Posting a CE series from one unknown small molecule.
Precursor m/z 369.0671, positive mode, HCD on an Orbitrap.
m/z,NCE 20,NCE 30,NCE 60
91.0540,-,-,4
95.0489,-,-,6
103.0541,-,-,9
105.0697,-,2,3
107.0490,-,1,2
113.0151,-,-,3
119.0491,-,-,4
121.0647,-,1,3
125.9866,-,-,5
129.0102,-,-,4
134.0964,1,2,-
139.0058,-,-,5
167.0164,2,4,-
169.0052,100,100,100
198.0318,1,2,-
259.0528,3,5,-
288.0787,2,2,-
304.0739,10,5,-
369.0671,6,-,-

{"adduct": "[M+H]+", "fragments": "169.0052 C8H6ClO2+", "formula": "C16H17ClN2O4S", "class": "Benzenesulfonamides", "smiles": "COc1ccc(Cl)cc1C(=O)NCCc1ccc(S(N)(=O)=O)cc1"}
